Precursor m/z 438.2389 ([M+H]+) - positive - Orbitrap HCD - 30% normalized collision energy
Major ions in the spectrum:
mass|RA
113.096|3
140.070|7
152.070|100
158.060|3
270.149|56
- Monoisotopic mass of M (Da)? 437.2315
- What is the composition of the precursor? C25H32N3O4+
- Assign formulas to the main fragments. 270.149 C17H20NO2+; 152.070 C8H10NO2+; 140.070 C7H10NO2+; 113.096 C7H13O+
- Assign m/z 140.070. C7H10NO2+
- The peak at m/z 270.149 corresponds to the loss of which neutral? C8H12N2O2
- Based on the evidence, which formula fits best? C25H31N3O4
- Unsaturation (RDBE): 12
- List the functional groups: amide, methoxy, benzene ring, pyridine, indole
- Inferred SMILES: c1c(C)[nH]c(=O)c(CNC(=O)c2c(C)n(C(C)C3CCOCC3)c3ccccc23)c1OC
